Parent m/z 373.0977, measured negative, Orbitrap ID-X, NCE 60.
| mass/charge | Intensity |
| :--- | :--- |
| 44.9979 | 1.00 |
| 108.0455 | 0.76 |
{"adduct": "[M+HCOO]-", "neutral_mass": "328.0994", "precursor_ion": "C17H17N4O4S-", "fragments": "108.0455 C6H6NO-", "formula": "C16H16N4O2S", "rdbe": "11", "groups": "amide; thiophene; pyrazole", "smiles": "c1(-c2cc(CNC(=O)c3cc(C4CC4)on3)n(C)n2)cccs1"}
